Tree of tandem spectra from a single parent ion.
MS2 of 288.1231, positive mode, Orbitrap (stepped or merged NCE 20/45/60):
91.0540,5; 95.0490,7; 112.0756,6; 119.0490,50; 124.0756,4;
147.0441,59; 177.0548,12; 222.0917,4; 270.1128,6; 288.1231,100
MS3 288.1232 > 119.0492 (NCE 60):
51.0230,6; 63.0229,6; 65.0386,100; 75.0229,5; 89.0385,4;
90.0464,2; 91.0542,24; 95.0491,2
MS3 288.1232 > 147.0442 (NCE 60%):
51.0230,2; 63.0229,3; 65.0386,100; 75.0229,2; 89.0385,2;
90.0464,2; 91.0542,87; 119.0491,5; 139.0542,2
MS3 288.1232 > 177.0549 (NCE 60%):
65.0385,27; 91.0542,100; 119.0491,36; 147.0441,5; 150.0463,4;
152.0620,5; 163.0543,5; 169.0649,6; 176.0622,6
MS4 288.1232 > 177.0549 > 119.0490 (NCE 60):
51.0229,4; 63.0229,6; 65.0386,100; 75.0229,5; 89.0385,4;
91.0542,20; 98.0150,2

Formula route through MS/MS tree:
C16H18NO4+ -(C8H11NO3)-> C8H7O+
C16H18NO4+ -(C7H11NO2)-> C9H7O2+
C16H18NO4+ -(C6H9NO)-> C10H9O3+ -(C2H2O2)-> C8H7O+
Q: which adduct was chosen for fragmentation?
[M+H]+
What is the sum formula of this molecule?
C16H17NO4
Class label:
Alkaloids and derivatives > Amaryllidaceae alkaloids > Lycorine-type amaryllidaceae alkaloids
SMILES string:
N12CCC3=CC(O)C(O)C(c4cc5c(cc4C1)OCO5)C32
Known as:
lycorine
